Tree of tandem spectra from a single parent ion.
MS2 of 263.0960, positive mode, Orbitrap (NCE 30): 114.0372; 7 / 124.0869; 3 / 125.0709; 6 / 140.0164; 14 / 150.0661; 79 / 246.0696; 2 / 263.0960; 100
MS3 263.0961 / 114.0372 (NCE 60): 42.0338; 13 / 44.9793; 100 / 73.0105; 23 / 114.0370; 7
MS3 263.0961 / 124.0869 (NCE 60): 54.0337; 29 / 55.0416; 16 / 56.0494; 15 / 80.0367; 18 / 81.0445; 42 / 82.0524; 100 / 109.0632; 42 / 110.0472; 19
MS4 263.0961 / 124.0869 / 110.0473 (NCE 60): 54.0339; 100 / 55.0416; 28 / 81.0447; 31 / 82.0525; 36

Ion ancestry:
C12H15N4OS+, minus C7H7N3O gives C5H8NS+
C12H15N4OS+, minus C6H5NOS gives C6H10N3+
- State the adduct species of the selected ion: [M+H]+
- Which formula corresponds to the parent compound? C12H14N4OS
- Best-matching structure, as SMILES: CNc1ccc(NC(=O)c2sc(C)nc2C)cn1
